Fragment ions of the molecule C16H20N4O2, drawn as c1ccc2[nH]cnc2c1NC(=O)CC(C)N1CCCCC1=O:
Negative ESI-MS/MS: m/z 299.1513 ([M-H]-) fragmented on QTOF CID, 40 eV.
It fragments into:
strong (>30%): 132.057
medium (5-30%): 98.062 158.035
weak (<5%): 182.075 200.084 201.088
